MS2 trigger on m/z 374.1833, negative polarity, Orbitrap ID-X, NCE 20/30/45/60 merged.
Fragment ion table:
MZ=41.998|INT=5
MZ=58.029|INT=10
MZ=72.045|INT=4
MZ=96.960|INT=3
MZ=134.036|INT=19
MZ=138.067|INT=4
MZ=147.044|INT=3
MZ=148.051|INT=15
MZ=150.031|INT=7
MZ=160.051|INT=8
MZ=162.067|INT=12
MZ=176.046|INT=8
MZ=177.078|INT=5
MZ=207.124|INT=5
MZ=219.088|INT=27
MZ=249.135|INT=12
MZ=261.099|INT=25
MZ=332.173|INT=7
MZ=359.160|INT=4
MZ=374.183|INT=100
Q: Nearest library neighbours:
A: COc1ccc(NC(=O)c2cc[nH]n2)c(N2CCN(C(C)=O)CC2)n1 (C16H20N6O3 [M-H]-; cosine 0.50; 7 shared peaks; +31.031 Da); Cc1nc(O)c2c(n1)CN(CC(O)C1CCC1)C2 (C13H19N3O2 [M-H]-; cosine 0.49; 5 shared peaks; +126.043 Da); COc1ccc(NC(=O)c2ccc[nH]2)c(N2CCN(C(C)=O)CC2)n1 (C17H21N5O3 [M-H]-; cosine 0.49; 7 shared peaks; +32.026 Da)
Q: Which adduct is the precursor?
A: [M-H]-
Q: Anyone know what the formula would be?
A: C18H25N5O4
Q: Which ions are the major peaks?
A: 261.099 C12H13N4O3-, 219.088 C10H11N4O2-, 134.036 C6H4N3O-
Q: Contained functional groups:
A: amide, lactam, methoxy, pyridine, piperazine
Q: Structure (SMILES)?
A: COc1ccc(NC(=O)C2CCNC(=O)C2)c(N2CCN(C(C)=O)CC2)n1
